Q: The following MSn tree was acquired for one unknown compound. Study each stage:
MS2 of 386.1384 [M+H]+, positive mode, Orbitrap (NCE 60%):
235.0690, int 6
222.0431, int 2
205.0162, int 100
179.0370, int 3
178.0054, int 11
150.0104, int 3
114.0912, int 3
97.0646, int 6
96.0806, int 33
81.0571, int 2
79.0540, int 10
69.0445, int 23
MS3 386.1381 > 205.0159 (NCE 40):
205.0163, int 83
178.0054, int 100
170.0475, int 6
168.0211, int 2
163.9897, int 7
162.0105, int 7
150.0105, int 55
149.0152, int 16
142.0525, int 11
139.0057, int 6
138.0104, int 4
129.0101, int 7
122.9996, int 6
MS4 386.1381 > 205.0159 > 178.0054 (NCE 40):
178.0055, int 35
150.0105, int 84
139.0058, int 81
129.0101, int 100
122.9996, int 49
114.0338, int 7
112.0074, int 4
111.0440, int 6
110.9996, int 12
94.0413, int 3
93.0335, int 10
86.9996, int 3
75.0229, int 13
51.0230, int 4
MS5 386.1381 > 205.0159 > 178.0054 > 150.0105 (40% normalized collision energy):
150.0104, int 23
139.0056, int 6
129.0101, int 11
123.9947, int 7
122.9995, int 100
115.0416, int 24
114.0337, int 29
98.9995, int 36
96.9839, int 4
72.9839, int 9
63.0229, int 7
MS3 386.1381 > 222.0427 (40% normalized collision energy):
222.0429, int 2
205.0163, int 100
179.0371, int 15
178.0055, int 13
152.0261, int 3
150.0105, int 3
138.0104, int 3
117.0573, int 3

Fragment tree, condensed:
C19H21ClN5O2+ -(C9H15N3O)-> C10H6ClN2O+ -(CHN)-> C9H5ClNO+ -(CO)-> C8H5ClN+
C19H21ClN5O2+ -(C9H12N2O)-> C10H9ClN3O+
Anyone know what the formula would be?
C19H20ClN5O2
Elucidated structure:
O=C(NC1CC(Cn2ccnc2)CC1O)c1cn[nH]c1-c1ccc(Cl)cc1
